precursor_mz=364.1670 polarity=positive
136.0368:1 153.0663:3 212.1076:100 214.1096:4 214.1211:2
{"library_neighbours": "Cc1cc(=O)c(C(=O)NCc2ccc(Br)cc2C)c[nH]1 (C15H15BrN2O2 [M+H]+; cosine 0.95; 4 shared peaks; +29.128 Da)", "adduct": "[M+H]+", "formula": "C21H21N3O3", "precursor_ion": "C21H22N3O3+", "fragments": "214.1096 C13H14N2O+; 212.1076 C14H14NO+", "smiles": "COc1ccc2[nH]cc(C3=CCN(C(=O)c4ccc(C)[nH]c4=O)CC3)c2c1", "instrument": "Bruker timsTOF Pro 2", "collision_energy": "20 eV", "ccs": "178.8"}
